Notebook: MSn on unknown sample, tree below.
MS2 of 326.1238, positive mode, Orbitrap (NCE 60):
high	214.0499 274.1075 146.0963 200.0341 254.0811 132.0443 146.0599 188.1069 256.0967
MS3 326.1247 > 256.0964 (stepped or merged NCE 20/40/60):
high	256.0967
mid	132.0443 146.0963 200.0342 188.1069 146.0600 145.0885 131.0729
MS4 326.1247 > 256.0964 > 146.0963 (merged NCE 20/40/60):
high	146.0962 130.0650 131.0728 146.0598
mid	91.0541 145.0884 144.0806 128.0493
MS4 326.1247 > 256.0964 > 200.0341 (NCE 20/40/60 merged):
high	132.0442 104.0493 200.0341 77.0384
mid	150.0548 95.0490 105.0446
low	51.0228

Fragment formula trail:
C16H16N5O3+ -(CH2N4)-> C15H14NO3+ -(C4H8)-> C11H6NO3+
Adduct: [M+H]+
Formula: C16H15N5O3
Smiles: CC1(C)c2cccc3c(O)c(C(=O)c4nn[nH]n4)c(=O)n(c23)C1C
Name: 6-hydroxy-1,1,2-trimethyl-5-(1H-tetraazol-5-ylcarbonyl)-1,2-dihydro-4H-pyrrolo[3,2,1-ij]quinolin-4-one
